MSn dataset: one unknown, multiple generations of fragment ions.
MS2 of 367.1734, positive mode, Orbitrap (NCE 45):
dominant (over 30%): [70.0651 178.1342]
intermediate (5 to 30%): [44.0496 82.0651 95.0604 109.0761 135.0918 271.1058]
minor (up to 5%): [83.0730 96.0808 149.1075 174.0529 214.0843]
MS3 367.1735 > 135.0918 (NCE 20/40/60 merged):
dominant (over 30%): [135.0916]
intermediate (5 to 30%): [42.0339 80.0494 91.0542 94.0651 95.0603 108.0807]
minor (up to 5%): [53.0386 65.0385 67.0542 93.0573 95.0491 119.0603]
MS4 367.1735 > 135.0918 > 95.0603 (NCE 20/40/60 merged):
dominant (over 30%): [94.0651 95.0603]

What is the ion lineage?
C18H22F3N4O+ -(C10H11F3N2O)-> C8H11N2+ -(C3H4)-> C5H7N2+
Question: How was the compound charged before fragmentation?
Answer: [M+H]+
Question: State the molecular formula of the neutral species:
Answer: C18H21F3N4O
Question: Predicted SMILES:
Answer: Cn1nccc1C1CCCN(CC(=O)Nc2cccc(C(F)(F)F)c2)C1
